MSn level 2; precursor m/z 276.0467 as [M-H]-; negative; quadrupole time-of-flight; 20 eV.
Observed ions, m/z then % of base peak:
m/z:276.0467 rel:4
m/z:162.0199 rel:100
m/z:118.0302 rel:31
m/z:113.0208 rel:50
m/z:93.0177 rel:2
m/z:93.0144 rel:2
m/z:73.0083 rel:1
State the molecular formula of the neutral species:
C14H9F2NO3
Identify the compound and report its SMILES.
O=C(O)c1ccc(NC(=O)c2c(F)cccc2F)cc1
Name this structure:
4-(2,6-difluorobenzamido)benzoic acid
